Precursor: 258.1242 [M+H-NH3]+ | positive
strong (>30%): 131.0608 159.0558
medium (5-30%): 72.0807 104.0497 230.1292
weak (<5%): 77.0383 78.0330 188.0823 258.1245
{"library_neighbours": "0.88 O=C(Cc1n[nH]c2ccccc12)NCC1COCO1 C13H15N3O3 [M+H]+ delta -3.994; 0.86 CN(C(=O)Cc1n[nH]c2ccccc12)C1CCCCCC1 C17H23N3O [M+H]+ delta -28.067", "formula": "C14H18N4O2", "neutral_losses": "CO (carbon monoxide) to 230.1292", "rdbe": "8", "smiles": "CC(C)(CNC(=O)Cc1c[nH]c2ncccc12)C(N)=O", "instrument": "Bruker timsTOF Pro 2", "collision_energy": "stepped 20/40/60 eV", "ccs": "159.8"}
